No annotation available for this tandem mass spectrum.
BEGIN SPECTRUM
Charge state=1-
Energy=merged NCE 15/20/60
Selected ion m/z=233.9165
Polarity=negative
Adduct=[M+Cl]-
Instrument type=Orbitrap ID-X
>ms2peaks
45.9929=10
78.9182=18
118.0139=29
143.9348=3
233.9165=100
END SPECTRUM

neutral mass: 198.9480
precursor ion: C3H6BrClNO4-
formula: C3H6BrNO4
smiles: O=[N+]([O-])C(Br)(CO)CO
name: bronopol
